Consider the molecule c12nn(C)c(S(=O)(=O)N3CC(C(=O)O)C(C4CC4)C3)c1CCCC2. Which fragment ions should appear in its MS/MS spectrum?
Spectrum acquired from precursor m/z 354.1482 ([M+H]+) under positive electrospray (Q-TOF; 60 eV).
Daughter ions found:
135.092 100
121.076 70
108.069 61
107.061 54
95.061 46
94.066 37
137.107 31
93.046 27
Ion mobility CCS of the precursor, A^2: 178.7
